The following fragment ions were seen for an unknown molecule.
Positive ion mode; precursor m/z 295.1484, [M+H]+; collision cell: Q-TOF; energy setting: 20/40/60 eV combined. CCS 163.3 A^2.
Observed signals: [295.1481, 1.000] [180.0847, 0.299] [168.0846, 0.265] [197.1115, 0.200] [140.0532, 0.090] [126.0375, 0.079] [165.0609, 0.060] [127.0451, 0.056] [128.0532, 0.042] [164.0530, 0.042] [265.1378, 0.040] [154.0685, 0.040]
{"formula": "C15H22N2O2S", "smiles": "CCc1csc(C2CCCN(C(=O)C3CCOC3)C2)n1"}
